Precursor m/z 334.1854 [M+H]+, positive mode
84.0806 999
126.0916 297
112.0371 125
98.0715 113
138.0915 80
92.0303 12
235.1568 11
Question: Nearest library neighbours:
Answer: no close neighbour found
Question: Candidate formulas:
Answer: C14H22F3N5O (+1.4 ppm), C16H28FNO3S (+2.2 ppm), C16H23N5O3 (-5.9 ppm), C11H23N7O5 (+6.2 ppm), C14H28ClN5S (+8.2 ppm); 24 CHNOPSFCl formulas within 10 ppm
Question: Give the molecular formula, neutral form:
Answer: C14H22F3N5O
Question: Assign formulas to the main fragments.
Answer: 138.0915 C8H12NO+, 126.0916 C7H12NO+, 112.0371 C3H5F3N+, 98.0715 C4H8N3+, 84.0806 C5H10N+
Question: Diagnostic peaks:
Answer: 84.0806 = tetrahydropyridinium (piperidine type)
Question: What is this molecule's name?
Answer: 1-[3-(3,5-dimethyl-1H-1,2,4-triazol-1-yl)piperidin-1-yl]-3-[(2,2,2-trifluoroethyl)amino]propan-1-one
Question: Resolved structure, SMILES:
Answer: Cc1nc(C)n(C2CCCN(C(=O)CCNCC(F)(F)F)C2)n1
Question: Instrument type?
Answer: Bruker timsTOF Pro 2
Question: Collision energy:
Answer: 40 eV
Question: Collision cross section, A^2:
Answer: 166.1
